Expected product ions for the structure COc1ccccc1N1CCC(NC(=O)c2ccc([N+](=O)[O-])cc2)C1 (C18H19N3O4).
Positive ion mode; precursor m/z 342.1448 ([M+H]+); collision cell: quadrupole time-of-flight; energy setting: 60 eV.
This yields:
strong (>30%): 92.0257 104.0259 120.0449 [C7H6NO+] 121.0652 [C8H9O+] 133.0527 [C8H7NO+] 160.0762 [C10H10NO+]
medium (5-30%): 77.0387 [C6H5+] 105.0575 [C7H7N+] 117.0594 [C8H7N+] 136.0762 [C8H10NO+] 146.0596 [C9H8NO+] 150.0191 [C7H4NO3+]
Ion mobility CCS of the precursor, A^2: 183.0
